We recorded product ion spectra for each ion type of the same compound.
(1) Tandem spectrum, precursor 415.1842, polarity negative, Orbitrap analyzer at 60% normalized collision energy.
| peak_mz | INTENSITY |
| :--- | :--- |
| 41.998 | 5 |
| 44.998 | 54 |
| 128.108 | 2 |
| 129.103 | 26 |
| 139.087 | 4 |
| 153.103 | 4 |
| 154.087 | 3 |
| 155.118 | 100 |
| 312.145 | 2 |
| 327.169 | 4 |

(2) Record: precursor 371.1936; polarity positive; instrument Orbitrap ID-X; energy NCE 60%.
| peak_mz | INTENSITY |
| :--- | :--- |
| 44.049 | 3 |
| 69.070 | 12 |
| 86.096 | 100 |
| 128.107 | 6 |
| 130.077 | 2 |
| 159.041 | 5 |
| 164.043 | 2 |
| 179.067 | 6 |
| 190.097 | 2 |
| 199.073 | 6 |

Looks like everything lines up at 370.1860 from 415.1842 as [M+HCOO]-, 370.1863 from 371.1936 as [M+H]+ neutral.
Predicted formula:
C19H25F3N2O2
Label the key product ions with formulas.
from the [M+H]+ precursor, 199.073 C11H10F3+; 179.067 C11H9F2+; 128.107 C7H14NO+; 86.096 C5H12N+; 69.070 C5H9+
Putative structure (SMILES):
CCC(C)C(NC(C)=O)C(=O)NC1CC(c2ccc(C(F)(F)F)cc2)C1
